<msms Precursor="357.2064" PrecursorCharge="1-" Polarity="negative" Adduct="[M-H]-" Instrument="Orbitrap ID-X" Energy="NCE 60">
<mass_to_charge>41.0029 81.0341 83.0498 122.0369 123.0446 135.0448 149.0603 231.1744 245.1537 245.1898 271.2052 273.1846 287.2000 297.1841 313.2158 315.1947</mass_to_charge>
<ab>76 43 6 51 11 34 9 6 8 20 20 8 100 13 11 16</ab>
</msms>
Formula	C22H30O4
Smiles	Oc1cc(O)cc(CCCCCCCCCCc2cc(O)cc(O)c2)c1
